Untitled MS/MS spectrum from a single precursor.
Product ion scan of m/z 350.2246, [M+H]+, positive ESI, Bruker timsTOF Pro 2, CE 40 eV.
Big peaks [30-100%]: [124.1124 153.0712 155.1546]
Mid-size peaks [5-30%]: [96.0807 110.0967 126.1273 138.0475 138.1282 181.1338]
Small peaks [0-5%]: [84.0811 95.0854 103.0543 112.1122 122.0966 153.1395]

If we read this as [M+H]+, the neutral should be 350.2246 - 1.0073 = 349.2173 Da.
Accurate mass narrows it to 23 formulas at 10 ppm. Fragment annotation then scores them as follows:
C16H29F2N3O3 -1.1 ppm, 85%
C19H28FN3O2 +2.2 ppm, 97%
C12H25F2N9O +6.6 ppm, 96%
Equal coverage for C19H28FN3O2 and C12H25F2N9O in the MS/MS; the formula we report is C19H28FN3O2 (+2.2 ppm, RDBE 7).
Top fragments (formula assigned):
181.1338 C10H17N2O+, loss of C9H12FNO
155.1546 C9H19N2+, loss of C10H10FNO2
153.0712 C9H10FO+, loss of C10H19N3O
138.1282 C9H16N+, loss of C10H13FN2O2
126.1273 C8H16N+, loss of C11H13FN2O2
124.1124 C8H14N+, loss of C11H15FN2O2
112.1122 C7H14N+, loss of C12H15FN2O2
110.0967 C7H12N+, loss of C12H17FN2O2
96.0807 C6H10N+, loss of C13H19FN2O2
Explained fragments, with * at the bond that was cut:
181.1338 *C(=O)N1CCCC1C1CCCN1C
155.1546 *N1CCCC1C1CCCN1C
153.0712 *C(C)c1cc(F)ccc1OC
138.1282 *CCCC(*)C1CCCN1C
Taken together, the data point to COc1ccc(F)cc1C(C)NC(=O)N1CCCC1C1CCCN1C (C19H28FN3O2).
